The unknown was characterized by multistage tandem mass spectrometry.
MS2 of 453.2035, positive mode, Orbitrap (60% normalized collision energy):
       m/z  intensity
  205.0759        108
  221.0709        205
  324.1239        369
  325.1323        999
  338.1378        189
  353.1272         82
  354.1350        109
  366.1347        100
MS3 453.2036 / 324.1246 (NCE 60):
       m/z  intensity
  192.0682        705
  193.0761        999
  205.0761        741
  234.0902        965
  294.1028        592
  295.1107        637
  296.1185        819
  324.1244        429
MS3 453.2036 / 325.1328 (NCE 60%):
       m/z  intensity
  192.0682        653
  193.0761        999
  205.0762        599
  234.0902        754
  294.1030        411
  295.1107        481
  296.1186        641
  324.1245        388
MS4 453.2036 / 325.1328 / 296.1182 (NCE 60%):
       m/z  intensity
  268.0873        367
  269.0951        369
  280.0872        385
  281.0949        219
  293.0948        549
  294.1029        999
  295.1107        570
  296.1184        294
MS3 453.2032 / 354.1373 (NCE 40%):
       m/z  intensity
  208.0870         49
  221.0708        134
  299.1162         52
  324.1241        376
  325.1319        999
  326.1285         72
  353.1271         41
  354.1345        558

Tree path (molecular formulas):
C26H25N6O2+, minus C6H11NO2 gives C20H14N5+
C26H25N6O2+, minus C5H9NO gives C21H16N5O+
- Which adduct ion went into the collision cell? [M+H]+
- What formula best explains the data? C26H24N6O2
- So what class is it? Diazanaphthalenes / Benzodiazines
- Propose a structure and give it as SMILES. c1ccc(-c2nc(Nc3ccc4[nH]ncc4c3)c3ccccc3n2)cc1OCC(=O)NC(C)C
